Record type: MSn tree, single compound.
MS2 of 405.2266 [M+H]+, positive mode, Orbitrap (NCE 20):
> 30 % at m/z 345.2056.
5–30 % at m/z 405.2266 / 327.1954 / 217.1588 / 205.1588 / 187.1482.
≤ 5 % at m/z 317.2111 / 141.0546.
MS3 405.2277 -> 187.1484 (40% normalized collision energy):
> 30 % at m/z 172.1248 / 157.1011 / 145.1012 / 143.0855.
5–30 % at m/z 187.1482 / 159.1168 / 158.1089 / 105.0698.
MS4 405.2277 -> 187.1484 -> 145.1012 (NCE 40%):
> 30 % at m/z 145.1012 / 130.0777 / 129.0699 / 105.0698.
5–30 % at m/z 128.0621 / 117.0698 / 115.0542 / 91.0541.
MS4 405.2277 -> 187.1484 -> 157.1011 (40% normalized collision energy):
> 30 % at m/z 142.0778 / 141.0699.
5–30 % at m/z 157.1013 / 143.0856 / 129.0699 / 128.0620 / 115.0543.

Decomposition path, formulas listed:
C23H33O6+ -(C9H14O6)-> C14H19+ -(C3H6)-> C11H13+
C23H33O6+ -(C9H14O6)-> C14H19+ -(C2H6)-> C12H13+
Q: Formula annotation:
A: C23H32O6
Q: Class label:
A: Naphthopyrans
Q: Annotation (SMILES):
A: C1CC2(C)OC3=C(CC2C2(C)C(=O)CC(OC(C)=O)C(C)(C)C12)C(=O)CC(C)O3
